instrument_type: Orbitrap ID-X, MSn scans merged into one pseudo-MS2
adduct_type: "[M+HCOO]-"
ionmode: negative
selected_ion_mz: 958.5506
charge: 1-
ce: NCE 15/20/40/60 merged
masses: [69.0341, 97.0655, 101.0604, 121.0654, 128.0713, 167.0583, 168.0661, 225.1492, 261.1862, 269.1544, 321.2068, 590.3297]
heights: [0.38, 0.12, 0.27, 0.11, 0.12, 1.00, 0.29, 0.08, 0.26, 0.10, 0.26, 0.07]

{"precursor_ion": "C52H80NO15-", "formula": "C51H79NO13", "rdbe": "13", "np_class": "Polyketides; Macrolides", "smiles": "COC1CC2CCC(C)C(O)(O2)C(=O)C(=O)N2CCCCC2C(=O)OC(C(C)CC2CCC(O)C(OC)C2)CC(=O)C(C)C=C(C)C(O)C(OC)C(=O)C(C)CC(C)C=CC=CC=C1C", "name": "Rapamycin", "main_family": "Streptomycetaceae"}
